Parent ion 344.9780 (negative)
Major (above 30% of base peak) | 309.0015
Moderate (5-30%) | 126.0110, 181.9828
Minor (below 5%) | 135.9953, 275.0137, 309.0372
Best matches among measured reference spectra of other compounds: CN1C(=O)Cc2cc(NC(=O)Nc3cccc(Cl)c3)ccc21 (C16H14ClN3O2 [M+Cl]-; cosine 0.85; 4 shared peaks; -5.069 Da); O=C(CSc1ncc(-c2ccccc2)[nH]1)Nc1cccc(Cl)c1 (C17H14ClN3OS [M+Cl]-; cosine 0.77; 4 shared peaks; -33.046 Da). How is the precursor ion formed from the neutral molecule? [M+Cl]-. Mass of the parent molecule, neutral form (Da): 310.0098. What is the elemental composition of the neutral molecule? C14H12Cl2N2S. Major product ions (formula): 309.0015 C14H11Cl2N2S-, 181.9828 C8H5ClNS-, 126.0110 C6H5ClN-. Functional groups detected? aniline nitrogen; benzene ring; aryl chloride. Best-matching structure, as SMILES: S=C(NCc1cccc(Cl)c1)Nc1ccc(Cl)cc1. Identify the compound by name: N-(3-chlorobenzyl)-N'-(4-chlorophenyl)thiourea. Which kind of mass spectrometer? Orbitrap ID-X. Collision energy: NCE 15/20/60 merged.
